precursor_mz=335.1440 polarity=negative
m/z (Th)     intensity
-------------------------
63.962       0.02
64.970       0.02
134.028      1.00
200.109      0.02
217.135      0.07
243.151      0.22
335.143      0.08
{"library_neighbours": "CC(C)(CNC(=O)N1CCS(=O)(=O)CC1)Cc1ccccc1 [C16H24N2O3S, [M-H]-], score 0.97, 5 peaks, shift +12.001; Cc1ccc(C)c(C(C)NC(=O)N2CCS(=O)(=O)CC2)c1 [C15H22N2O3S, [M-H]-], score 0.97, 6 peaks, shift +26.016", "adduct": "[M-H]-", "formula": "C17H24N2O3S", "groups": "sulfone, urea, benzene ring", "smiles": "O=C(NC(C)c1ccc2c(c1)CCCC2)N1CCS(=O)(=O)CC1", "instrument": "Bruker timsTOF Pro 2", "collision_energy": "20 eV", "ccs": "185.5"}
